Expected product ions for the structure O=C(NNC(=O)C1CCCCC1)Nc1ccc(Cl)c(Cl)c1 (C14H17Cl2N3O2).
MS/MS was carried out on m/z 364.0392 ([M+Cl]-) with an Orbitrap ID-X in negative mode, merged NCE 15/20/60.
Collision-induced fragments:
41.9980 : 11%
141.1026 : 100%
167.0818 : 17%
328.0622 : 85%
